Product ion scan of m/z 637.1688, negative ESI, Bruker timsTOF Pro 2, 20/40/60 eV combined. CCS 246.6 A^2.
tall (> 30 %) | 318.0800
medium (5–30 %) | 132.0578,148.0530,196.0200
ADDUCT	[2M-H]-
FORMULA	C16H17NO4S
PRECURSOR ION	C32H33N2O8S2-
RDBE	9
SMILES	CC1Cc2cc(S(=O)(=O)N(C)c3cccc(O)c3)ccc2O1
